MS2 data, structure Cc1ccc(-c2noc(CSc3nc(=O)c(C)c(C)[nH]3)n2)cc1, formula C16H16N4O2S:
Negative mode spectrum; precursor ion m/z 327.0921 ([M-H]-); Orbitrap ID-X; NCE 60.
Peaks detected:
DOMINANT, > 30 %: [41.998 [CNO-]; 57.975; 167.027 [C7H7N2OS-]]
INTERMEDIATE, 5–30 %: [70.983; 155.027 [C6H7N2OS-]]
MINOR, ≤ 5 %: [123.055 [C6H7N2O-]; 148.050; 168.035 [C7H8N2OS-]]
